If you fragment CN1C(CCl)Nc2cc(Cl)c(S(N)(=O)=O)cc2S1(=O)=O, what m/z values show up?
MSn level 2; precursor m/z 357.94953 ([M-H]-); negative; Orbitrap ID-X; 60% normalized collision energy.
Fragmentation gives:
MZ  RelativeIntensity
77.96502  87
131.06105  33
144.05634  38
157.06406  36
158.07181  42
164.01421  100
179.02525  27
194.04863  42
